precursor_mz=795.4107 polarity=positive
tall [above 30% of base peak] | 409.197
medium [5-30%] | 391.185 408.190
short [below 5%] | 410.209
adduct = [2M+Na]+
formula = C21H27FN4O2
instrument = Bruker timsTOF Pro 2
collision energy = 60 eV
ccs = 290.2
